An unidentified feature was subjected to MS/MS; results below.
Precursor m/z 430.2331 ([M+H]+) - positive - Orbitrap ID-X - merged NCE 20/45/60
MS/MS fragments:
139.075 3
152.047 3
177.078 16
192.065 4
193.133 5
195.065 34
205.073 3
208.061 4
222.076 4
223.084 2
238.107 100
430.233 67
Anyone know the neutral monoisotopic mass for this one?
429.2264
Precursor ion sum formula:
C23H32N3O5+
Interpreted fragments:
238.107 C12H16NO4+; 222.076 C11H12NO4+; 208.061 C10H10NO4+; 195.065 C10H11O4+; 193.133 C11H17N2O+; 192.065 C10H10NO3+; 177.078 C10H11NO2+; 152.047 C8H8O3+
Composition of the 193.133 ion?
C11H17N2O+
Loss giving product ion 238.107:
C11H16N2O
Suggest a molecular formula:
C23H31N3O5
What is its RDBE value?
10
Functional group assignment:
amide, methoxy, tertiary amine, aniline nitrogen, benzene ring, piperazine
In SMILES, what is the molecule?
COc1ccccc1N1CCN(CCNC(=O)c2cc(OC)c(OC)c(OC)c2)CC1
